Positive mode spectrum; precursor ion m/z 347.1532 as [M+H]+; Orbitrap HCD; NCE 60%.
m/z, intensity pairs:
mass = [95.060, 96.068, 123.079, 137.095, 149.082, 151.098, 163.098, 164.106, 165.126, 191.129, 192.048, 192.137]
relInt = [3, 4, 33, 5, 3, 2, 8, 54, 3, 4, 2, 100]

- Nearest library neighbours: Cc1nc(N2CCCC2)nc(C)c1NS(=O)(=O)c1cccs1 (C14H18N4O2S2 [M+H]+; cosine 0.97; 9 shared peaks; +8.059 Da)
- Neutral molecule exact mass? 346.1463
- State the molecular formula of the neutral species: C17H22N4O2S
- Main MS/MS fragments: 191.129 C10H15N4+; 164.106 C8H12N4+; 163.098 C8H11N4+; 137.095 C7H11N3+; 123.079 C6H9N3+
- Calculate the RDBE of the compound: 9
- What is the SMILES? Cc1ccc(S(=O)(=O)Nc2c(C)nc(N3CCCC3)nc2C)cc1
